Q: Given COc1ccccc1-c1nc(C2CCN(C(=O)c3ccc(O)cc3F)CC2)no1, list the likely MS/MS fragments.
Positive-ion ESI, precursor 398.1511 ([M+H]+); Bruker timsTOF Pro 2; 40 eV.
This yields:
m/z	intensidade	atribuição
77.039	3
109.077	2
127.087	5
135.045	100
139.020	97	C7H4FO2+
260.140	15	C14H18N3O2+
Collision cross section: 187.8
